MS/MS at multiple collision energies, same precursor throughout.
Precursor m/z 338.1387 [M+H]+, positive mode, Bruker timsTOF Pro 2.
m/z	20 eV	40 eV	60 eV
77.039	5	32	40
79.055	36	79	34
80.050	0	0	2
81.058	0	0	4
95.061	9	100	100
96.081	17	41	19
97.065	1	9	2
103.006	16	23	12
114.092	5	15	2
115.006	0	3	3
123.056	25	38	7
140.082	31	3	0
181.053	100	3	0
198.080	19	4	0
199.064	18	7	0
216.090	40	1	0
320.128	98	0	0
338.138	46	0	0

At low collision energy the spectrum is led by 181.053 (C9H10ClN2+); at high energy, 95.061 (C5H7N2+) takes over.
Fragments	320.128 C15H19ClN5O+, 216.090 C9H15ClN3O+, 199.064 C9H12ClN2O+, 198.080 C9H13ClN3+, 181.053 C9H10ClN2+, 140.082 C6H10N3O+, 123.056 C6H7N2O+, 114.092 C6H12NO+
Formula	C15H20ClN5O2
Smiles	Cc1cc(CC(=O)NC2CC(Cn3cc(Cl)cn3)CC2O)n[nH]1
